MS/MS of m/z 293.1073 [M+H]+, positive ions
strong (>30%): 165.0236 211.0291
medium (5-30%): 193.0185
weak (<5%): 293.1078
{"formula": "C13H16N4O2S", "groups": "ester, thiazole", "smiles": "O=C(Cc1csc(-c2nnc[nH]2)n1)OC1CCCCC1", "instrument": "Bruker timsTOF Pro 2", "collision_energy": "20 eV", "ccs": "172.0"}
